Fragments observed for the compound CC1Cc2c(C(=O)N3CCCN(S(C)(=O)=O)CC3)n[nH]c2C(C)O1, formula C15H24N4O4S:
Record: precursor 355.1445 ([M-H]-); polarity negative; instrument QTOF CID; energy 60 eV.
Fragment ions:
93.997 100 CH4NO2S-
107.062 95 C6H7N2-
78.974 59 HNO2S-
120.013 35 C3H6NO2S-
78.986 22 CH3O2S-
63.962 15 O2S-
176.085 12 C9H10N3O-
80.050 10 C5H6N-
117.046 7 C7H5N2-
233.142 4 C12H17N4O-
177.069 4 C9H9N2O2-
131.060 4 C8H7N2-
